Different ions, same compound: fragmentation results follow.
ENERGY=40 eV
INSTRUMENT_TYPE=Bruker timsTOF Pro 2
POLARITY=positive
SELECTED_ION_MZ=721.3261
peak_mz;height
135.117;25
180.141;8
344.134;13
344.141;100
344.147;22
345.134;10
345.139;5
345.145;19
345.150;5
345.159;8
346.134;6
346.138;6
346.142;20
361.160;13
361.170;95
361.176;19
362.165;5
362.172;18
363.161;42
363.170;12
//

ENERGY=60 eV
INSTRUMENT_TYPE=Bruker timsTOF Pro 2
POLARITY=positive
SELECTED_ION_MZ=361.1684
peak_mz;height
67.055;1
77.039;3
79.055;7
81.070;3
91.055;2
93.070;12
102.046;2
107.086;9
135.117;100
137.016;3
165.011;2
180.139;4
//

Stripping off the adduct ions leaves 360.1594 from 721.3261 as [2M+H]+; 360.1611 from 361.1684 as [M+H]+.
{"formula": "C20H25ClN2O2", "fragments": "from the [M+H]+ precursor, 180.139 C11H18NO+, 135.117 C10H15+, 107.086 C8H11+, 93.070 C7H9+, 79.055 C6H7+", "smiles": "NC(=O)CC(NC(=O)C12CC3CC(CC(C3)C1)C2)c1cccc(Cl)c1", "name": "(3R)-3-[(adamantan-1-yl)formamido]-3-(3-chlorophenyl)propanamide"}
